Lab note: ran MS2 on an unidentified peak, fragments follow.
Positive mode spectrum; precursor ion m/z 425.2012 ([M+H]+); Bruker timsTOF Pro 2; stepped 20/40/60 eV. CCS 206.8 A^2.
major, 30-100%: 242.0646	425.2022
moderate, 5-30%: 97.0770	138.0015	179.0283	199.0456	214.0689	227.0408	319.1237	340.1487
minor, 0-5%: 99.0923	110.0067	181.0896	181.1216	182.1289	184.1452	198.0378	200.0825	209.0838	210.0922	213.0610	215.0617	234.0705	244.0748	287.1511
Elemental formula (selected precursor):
C23H29N4O2S+
Ion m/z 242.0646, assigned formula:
C14H12NOS+
What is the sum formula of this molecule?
C23H28N4O2S
Detected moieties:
amide, tertiary amine, benzene ring, pyridine, piperazine
Give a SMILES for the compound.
Cc1ccc(Sc2ncccc2C(=O)N2CCN(CC(=O)NC3CC3)CC2)c(C)c1
Any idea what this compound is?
N-cyclopropyl-2-(4-{2-[(2,4-dimethylphenyl)sulfanyl]pyridine-3-carbonyl}piperazin-1-yl)acetamide
